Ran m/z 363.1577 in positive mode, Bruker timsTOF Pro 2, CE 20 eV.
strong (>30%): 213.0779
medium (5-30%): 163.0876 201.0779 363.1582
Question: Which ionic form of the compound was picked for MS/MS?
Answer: [M+H]+
Question: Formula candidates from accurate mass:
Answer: C19H18N6O2 (+3.6 ppm), C11H28ClFN6S2 (+4.1 ppm), C10H21F3N6O5 (-5.9 ppm), C17H28Cl2N2O2 (-6.5 ppm), C11H25F3N6S2 (-8.3 ppm); 89 CHNOPSFCl formulas within 10 ppm
Question: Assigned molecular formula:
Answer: C19H18N6O2
Question: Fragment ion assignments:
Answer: 213.0779 C11H9N4O+, 201.0779 C10H9N4O+, 163.0876 C9H11N2O+
Question: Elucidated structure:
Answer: CC(=O)Nc1ccc(NCc2nnc3n(C)c(=O)c4ccccc4n23)cc1
